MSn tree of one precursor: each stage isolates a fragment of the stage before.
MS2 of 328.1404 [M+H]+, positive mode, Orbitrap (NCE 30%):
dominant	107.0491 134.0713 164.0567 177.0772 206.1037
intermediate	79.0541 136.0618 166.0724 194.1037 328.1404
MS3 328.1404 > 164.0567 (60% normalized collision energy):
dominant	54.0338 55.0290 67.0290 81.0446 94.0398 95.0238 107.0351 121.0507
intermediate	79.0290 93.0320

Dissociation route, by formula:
C16H18N5O3+ -(C10H12O2)-> C6H6N5O+
FORMULA	C16H17N5O3
SMILES	CC(C)n1nccc1-c1nnc(NC(=O)COc2ccccc2)o1
